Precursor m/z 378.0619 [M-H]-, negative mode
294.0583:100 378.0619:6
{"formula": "C21H17NO2S2", "groups": "amide, alcohol, benzene ring, thiophene", "smiles": "s1ccc(C(O)(CNC(=O)c2cccc3ccccc23)c2cccs2)c1", "instrument": "Orbitrap ID-X", "collision_energy": "15% (normalized)"}
